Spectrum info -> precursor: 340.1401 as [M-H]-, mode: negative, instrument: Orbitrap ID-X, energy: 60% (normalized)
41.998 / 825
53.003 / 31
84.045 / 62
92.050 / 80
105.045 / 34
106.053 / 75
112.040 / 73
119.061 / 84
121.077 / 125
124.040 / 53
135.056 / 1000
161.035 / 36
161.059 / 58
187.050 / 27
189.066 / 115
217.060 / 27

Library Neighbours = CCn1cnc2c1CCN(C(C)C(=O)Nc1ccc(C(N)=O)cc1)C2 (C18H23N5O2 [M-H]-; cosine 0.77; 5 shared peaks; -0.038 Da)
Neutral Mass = 341.1488
Candidate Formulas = C15H21F2N5S (-3.5 ppm), C9H20F5N5O3 (-3.7 ppm), C17H19N5O3 (-4.1 ppm); 24 CHNOPSFCl formulas within 5 ppm
Formula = C17H19N5O3
Precursor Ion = C17H18N5O3-
Diagnostic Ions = 41.998 = cyanate
Smiles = O=C1CC(C(=O)Nc2cccc(C(N)=O)c2)C(c2ccnn2C)N1C
